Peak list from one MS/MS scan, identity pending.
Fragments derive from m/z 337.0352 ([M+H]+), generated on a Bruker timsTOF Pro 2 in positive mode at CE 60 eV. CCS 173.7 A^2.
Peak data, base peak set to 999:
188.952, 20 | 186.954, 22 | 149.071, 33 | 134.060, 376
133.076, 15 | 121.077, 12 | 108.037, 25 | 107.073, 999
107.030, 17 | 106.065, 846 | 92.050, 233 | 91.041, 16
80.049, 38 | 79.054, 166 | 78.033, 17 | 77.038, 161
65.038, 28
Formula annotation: C15H14BrFN2O. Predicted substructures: amide, benzene ring, pyridine, aryl fluoride, aryl bromide. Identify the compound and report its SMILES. Cc1ccc(CC(=O)NCc2cc(F)ccc2Br)cn1.
